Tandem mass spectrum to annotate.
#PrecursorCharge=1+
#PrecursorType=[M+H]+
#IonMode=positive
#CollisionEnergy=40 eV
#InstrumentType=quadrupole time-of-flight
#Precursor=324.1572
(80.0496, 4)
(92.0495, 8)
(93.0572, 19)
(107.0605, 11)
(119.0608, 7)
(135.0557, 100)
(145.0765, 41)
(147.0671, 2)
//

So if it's [M+H]+, the molecule itself is 324.1572 - 1.0073 = 323.1499 Da.
Formula: C16H17N7O, +1.4 ppm, RDBE 12 (one of 37 candidates at 10 ppm).
Working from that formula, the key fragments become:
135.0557 C7H7N2O+, loss of C9H11N5
119.0608 C7H7N2+, loss of C9H11N5O
107.0605 C6H7N2+, loss of C10H11N5O
93.0572 C6H7N+, loss of C10H11N6O
92.0495 C6H6N+, loss of C10H12N6O
80.0496 C5H6N+, loss of C11H12N6O
Substructure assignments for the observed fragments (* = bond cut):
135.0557 *C(=O)NCc1ccncc1
107.0605 *NCc1ccncc1
93.0572 *Cc1ccncc1
92.0495 *Cc1ccncc1
What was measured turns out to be CC(NC(=O)NCc1ccncc1)c1nnnn1-c1ccccc1, i.e. C16H17N7O.
